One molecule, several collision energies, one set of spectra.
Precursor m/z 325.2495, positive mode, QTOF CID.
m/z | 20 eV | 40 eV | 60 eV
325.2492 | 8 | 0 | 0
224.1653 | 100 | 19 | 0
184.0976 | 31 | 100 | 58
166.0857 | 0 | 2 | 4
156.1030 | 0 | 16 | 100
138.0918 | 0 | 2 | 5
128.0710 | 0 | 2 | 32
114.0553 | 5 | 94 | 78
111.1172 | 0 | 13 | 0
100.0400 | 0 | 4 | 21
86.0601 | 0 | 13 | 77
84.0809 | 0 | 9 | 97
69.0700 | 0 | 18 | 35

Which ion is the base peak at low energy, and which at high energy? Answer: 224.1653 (C13H22NO2+) and 156.1030 (C8H14NO2+), respectively.
ADDUCT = [M+H]+
FRAGMENTS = 224.1653 C13H22NO2+, 184.0976 C9H14NO3+, 156.1030 C8H14NO2+, 128.0710 C6H10NO2+, 114.0553 C5H8NO2+, 111.1172 C8H15+, 100.0400 C4H6NO2+, 86.0601 C4H8NO+
FORMULA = C18H32N2O3
SMILES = CC(C1CCCCC1)N(C)C(=O)CCC(=O)N1CCC(O)CC1
NAME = N-(1-cyclohexylethyl)-4-(4-hydroxypiperidin-1-yl)-N-methyl-4-oxobutanamide
